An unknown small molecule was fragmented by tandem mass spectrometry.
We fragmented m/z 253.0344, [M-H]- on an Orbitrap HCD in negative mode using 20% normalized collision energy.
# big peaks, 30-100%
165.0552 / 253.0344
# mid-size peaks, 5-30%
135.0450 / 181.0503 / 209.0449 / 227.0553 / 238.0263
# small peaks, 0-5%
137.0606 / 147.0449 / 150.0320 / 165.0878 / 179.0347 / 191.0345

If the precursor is [M-H]-, then M = 253.0344 + 1.0073 = 254.0417 Da.
A 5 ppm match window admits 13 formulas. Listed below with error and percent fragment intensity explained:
C12H11FO3S +1.5 ppm, 74%
C9H12F2O4S -3.0 ppm, 90%
C11H10O7 -3.8 ppm, 91%
Highest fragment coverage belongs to C11H10O7, which deviates by -3.8 ppm and has RDBE 7.
Proposed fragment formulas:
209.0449 C10H9O5-, loss of carbon dioxide (CO2)
191.0345 C10H7O4-, loss of CH2O3
181.0503 C9H9O4-, loss of C2O3
165.0552 C9H9O3-, loss of C2O4
135.0450 C8H7O2-, loss of C3H2O5
Proposed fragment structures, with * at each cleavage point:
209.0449 *c1c(O)c(C)c(OC)c2c1C(O)OC2=O
181.0503 *c1c(*)c(C(=O)O)c(O)c(C)c1OC
What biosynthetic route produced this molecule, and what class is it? Polyketides; Cyclic polyketides
Confirmed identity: (+/-)-strobide B, C11H10O7, COc1c(C)c(O)c(C(=O)O)c2c1C(=O)OC2O
